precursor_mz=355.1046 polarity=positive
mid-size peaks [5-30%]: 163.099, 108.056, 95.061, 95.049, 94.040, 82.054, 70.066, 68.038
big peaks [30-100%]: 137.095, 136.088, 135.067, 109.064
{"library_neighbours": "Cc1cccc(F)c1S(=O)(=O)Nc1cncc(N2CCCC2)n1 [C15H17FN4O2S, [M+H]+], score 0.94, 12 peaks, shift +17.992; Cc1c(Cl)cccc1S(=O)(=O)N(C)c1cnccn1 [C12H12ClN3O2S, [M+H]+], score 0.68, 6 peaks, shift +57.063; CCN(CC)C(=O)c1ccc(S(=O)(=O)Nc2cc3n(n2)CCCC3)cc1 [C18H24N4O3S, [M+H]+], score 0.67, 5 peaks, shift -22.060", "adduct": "[M+H]+", "candidate_formulas": "C15H16F2N4O2S (+3.2 ppm), C16H18O9 (+6.3 ppm), C10H19FN6O3S2 (+8.2 ppm), C8H21F2N4O5PS (+9.9 ppm); 112 CHNOPSFCl formulas within 10 ppm", "formula": "C15H16F2N4O2S", "precursor_ion": "C15H17F2N4O2S+", "diagnostic_ions": "70.066 = pyrrolinium (proline/pyrrolidine immonium)", "smiles": "Cc1cc(F)c(S(=O)(=O)Nc2cncc(N3CCCC3)n2)cc1F", "instrument": "Bruker timsTOF Pro 2", "collision_energy": "60 eV", "ccs": "183.6"}
